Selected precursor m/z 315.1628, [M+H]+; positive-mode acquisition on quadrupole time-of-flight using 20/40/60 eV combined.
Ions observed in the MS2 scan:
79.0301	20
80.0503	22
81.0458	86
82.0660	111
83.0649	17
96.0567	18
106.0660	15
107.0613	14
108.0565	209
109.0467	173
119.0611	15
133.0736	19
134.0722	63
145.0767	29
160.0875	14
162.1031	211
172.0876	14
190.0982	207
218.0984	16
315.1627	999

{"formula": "C17H19FN4O", "smiles": "n1ccnc(N2CCC(C(=O)NCc3cccc(F)c3)CC2)c1"}
